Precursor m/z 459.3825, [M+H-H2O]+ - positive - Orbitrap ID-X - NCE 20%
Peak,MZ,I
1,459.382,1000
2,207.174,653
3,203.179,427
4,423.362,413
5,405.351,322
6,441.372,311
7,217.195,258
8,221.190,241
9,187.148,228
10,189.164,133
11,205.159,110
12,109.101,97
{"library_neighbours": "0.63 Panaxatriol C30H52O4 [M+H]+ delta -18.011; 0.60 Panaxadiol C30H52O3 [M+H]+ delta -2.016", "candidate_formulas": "C28H54F2OS (-1.2 ppm), C23H49FN6O3 (+1.6 ppm), C30H52O4 (-1.6 ppm), C23H52N6O2S (-3.1 ppm), C31H48N4 (-4.4 ppm); 13 CHNOPSFCl formulas within 5 ppm", "formula": "C30H52O4", "fragments": "423.362 C30H47O+; 207.174 C14H23O+; 203.179 C15H23+", "neutral_losses": "H4O2 (two waters) to 423.362", "np_class": "Terpenoids > Triterpenoids > Dammarane and Protostane triterpenoids", "smiles": "C1(O)CC2C3(C)CCC(O)C(C)(C)C3C(O)CC2(C)C2(C)CCC(C(C)(O)CCC=C(C)C)C12", "name": "Protopanaxatriol", "main_family": "Araliaceae"}
